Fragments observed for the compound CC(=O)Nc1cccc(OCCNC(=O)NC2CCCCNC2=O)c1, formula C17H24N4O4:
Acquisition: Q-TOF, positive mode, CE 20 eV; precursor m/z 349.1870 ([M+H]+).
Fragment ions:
dominant (>30%): 129.1026. intermediate (5-30%): 84.0811 / 195.1137. minor (<5%): 155.0825.
Collision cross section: 178.8
